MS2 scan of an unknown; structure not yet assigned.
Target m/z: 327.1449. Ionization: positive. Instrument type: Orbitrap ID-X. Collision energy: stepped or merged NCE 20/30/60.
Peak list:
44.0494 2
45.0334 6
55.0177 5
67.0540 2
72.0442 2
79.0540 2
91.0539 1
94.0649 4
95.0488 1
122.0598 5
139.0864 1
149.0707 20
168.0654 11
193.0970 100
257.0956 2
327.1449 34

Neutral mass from [M+H]+: 327.1449 - 1.0073 = 326.1376 Da.
Searched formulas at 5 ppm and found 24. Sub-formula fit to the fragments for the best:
C17H18N4O3 -0.8 ppm, 99%
C10H18N10OS -2.9 ppm, 99%
C14H19FN4O4 -4.3 ppm, 99%
Rather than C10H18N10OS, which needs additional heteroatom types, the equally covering C17H18N4O3 is selected (-0.8 ppm, RDBE 11).
Assign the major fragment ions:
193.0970 C10H13N2O2+, loss of C7H6N2O
149.0707 C8H9N2O+, loss of C9H10N2O2
122.0598 C7H8NO+, loss of C10H11N3O2
94.0649 C6H8N+, loss of C11H11N3O3
55.0177 C3H3O+, loss of C14H16N4O2
Output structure O=C(NCCn1cc(-c2ccoc2)cn1)c1noc2c1CCCC2, formula C17H18N4O3.
